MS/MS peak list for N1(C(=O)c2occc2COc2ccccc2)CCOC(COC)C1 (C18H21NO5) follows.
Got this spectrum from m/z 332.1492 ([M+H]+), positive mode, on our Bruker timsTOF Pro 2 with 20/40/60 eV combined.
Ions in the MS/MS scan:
81.034 / 36; 98.060 / 33; 109.029 / 1000; 127.055 / 44; 129.079 / 33; 132.102 / 40; 145.065 / 61; 173.060 / 85; 178.087 / 67; 201.055 / 165; 238.108 / 762; 332.149 / 83
